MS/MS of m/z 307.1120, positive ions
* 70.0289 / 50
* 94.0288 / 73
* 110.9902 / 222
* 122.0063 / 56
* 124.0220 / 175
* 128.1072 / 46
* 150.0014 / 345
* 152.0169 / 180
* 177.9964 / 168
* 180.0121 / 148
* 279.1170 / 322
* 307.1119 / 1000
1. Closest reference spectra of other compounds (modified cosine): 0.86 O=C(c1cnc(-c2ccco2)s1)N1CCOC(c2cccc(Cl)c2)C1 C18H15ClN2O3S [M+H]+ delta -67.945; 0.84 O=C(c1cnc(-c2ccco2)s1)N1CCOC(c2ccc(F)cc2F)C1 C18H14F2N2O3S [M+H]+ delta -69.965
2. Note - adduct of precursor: [M+H]+
3. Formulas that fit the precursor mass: C15H18N2O3S (+3.0 ppm), C14H23ClO3S (-3.0 ppm), C16H11FN6 (+5.9 ppm), C9H21Cl2FN4O2 (+7.1 ppm), C16H19O4P (+8.6 ppm); 53 CHNOPSFCl formulas within 10 ppm
4. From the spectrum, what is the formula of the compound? C15H18N2O3S
5. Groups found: amide; morpholine; furan; thiazole
6. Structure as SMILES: CCCC1CN(C(=O)c2cnc(-c3ccco3)s2)CCO1
7. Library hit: 4-[2-(furan-2-yl)-1,3-thiazole-5-carbonyl]-2-propylmorpholine
8. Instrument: Bruker timsTOF Pro 2
9. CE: 40 eV
10. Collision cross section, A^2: 175.2
